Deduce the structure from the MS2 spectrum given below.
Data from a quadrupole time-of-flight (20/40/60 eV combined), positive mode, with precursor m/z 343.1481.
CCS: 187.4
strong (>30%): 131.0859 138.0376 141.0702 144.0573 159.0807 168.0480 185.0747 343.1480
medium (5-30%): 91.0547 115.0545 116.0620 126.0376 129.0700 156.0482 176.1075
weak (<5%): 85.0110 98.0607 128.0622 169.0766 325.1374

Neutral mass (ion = [M+H]+): 343.1481 - 1.0073 = 342.1408 Da.
65 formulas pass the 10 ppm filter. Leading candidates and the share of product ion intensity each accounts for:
C16H23FN2O3S -1.5 ppm, 99%
C19H22N2O2S +1.8 ppm, 100%
C11H18N8O5 +2.4 ppm, 85%
C9H20F2N8O2S +3.0 ppm, 94%
C12H19FN8OS +6.3 ppm, 99%
The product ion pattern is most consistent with C19H22N2O2S (mass error +1.8 ppm, RDBE 10).
Top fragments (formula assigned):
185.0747 C8H13N2OS+, loss of C11H10O
168.0480 C8H10NOS+, loss of C11H13NO
159.0807 C11H11O+, loss of C8H12N2OS
144.0573 C10H8O+, loss of C9H15N2OS
141.0702 C11H9+, loss of C8H14N2O2S
138.0376 C7H8NS+, loss of C12H15NO2
131.0859 C10H11+, loss of C9H12N2O2S
115.0545 C9H7+, loss of C10H16N2O2S
91.0547 C7H7+, loss of C12H16N2O2S
Bond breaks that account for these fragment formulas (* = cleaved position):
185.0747 *NCCc1nc2c(s1)COCC2
168.0480 *CCc1nc2c(s1)COCC2
159.0807 *C(=O)C1CC1(C)c1ccccc1
144.0573 *C(=O)C1CC1(*)c1ccccc1
Annotated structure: rac-(1R,2S)-2-methyl-2-phenyl-N-(2-{4H,6H,7H-pyrano[4,3-d][1,3]thiazol-2-yl}ethyl)cyclopropane-1-carboxamide (C19H22N2O2S), C(=O)(NCCc1nc2c(s1)COCC2)C1CC1(C)c1ccccc1
Heads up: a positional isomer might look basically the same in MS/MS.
